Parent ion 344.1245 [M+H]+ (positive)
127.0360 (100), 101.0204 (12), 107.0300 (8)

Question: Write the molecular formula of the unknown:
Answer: C15H19F2N3O2S
Question: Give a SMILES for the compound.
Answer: CCN(Cc1ccc(F)c(F)c1)S(=O)(=O)c1cn(C(C)C)cn1
Question: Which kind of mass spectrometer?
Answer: Bruker timsTOF Pro 2
Question: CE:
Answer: 60 eV
Question: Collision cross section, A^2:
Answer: 170.3
